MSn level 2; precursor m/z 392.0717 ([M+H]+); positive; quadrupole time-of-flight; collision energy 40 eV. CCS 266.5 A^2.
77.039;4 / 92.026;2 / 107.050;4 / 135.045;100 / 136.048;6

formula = C17H14FN3O5S
smiles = COc1ccc(C(=O)Oc2cc(N)n(S(=O)(=O)c3cccc(F)c3)n2)cc1
